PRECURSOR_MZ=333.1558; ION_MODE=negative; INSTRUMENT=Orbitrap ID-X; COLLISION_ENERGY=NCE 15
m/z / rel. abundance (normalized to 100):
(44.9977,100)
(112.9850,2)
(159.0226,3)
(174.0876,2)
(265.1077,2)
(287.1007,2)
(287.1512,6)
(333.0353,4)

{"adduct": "[M+HCOO]-", "candidate_formulas": "C10H20F4N4O (+0.9 ppm), C14H24O6 (+1.1 ppm), C12H24ClF3N2 (-1.4 ppm), C15H20N4O2 (-3.6 ppm), C13H19F3N4 (+4.9 ppm); 9 CHNOPSFCl formulas within 5 ppm", "formula": "C15H20N4O2"}
